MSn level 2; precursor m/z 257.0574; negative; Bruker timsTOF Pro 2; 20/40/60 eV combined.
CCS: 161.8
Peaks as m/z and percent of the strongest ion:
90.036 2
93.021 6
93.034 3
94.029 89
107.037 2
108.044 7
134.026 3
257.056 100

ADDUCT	[M-H]-
NEUTRAL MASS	258.0641
CANDIDATE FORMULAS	C13H10N2O4 (+2.4 ppm), C11H15O5P (-4.0 ppm), C11H15FN2S2 (-5.4 ppm), C8H19ClN2OS2 (+7.5 ppm), C9H16ClFO5 (-9.1 ppm); 31 CHNOPSFCl formulas within 10 ppm
FORMULA	C13H10N2O4
FRAGMENTS	134.026 C7H4NO2-, 108.044 C6H6NO-, 94.029 C5H4NO-
GROUPS	amide; benzene ring; pyridine
SMILES	O=C(Nc1ccc2c(c1)OCO2)c1ccc(=O)[nH]c1
